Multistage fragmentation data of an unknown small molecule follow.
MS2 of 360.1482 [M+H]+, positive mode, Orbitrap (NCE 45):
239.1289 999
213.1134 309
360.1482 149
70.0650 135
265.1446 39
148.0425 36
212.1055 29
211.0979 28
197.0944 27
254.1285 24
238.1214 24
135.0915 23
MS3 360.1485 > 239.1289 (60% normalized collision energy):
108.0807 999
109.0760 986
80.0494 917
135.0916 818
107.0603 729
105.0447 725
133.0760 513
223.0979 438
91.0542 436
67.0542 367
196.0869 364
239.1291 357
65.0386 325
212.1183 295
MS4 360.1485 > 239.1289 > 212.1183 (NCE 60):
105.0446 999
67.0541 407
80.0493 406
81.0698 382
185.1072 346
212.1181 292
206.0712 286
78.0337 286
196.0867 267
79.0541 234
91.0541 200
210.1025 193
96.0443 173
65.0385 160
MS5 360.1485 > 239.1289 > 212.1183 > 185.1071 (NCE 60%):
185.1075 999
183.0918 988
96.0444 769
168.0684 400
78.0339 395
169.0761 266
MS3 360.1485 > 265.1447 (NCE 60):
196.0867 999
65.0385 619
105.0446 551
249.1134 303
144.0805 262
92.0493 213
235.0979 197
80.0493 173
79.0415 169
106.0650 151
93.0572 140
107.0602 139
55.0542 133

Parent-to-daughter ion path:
C17H22N5O2S+ -(C3H7NO2S)-> C14H15N4+ -(CHN)-> C13H14N3+ -(CHN)-> C12H13N2+
C17H22N5O2S+ -(CH5NO2S)-> C16H17N4+
1. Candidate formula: C17H21N5O2S
2. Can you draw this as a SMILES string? CS(=O)(=O)NC1CC(Nc2nc(-c3cccnc3)nc3c2CCC3)C1
